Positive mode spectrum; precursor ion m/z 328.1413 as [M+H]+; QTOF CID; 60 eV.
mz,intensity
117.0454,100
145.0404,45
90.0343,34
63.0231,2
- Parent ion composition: C16H18N5O3+
- Identify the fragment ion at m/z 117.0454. C7H5N2+
- What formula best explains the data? C16H17N5O3
- SMILES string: Cc1noc(C2CN(C(=O)c3cc4cccnc4[nH]3)CC(C)O2)n1
